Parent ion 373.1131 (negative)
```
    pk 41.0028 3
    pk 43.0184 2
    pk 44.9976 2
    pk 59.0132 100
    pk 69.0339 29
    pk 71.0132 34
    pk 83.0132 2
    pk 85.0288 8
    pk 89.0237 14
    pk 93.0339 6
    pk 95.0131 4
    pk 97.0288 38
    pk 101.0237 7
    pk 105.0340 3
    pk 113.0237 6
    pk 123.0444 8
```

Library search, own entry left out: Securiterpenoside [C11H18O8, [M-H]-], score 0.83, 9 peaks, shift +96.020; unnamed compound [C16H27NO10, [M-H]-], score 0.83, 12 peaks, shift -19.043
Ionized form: [M-H]-
What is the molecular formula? C16H22O10
Product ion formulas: 123.0444 C7H7O2-, 101.0237 C4H5O3-, 97.0288 C5H5O2-, 89.0237 C3H5O3-, 85.0288 C4H5O2-, 71.0132 C3H3O2-, 69.0339 C4H5O-, 59.0132 C2H3O2-
Superclass/class: Organic oxygen compounds > Organooxygen compounds
Title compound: Secologanic acid
Compound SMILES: C=CC1C(OC2OC(CO)C(O)C(O)C2O)OC=C2C(=O)OC(O)CC21
Where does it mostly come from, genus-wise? Sinoadina
Instrument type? Orbitrap ID-X
Collision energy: 60% (normalized)
